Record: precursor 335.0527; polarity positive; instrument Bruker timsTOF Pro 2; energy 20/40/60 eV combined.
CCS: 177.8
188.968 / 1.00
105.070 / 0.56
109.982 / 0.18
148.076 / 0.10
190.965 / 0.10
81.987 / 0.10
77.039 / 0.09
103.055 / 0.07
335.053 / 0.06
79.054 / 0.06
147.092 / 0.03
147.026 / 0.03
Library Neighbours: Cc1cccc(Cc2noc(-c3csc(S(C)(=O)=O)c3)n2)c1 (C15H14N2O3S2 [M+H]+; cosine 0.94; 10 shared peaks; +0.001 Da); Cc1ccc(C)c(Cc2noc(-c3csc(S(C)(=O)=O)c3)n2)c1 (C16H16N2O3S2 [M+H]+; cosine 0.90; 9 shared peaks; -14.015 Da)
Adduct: [M+H]+
Neutral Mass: 334.0446
Formula: C15H14N2O3S2
Precursor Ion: C15H15N2O3S2+
Smiles: Cc1ccccc1Cc1noc(-c2csc(S(C)(=O)=O)c2)n1
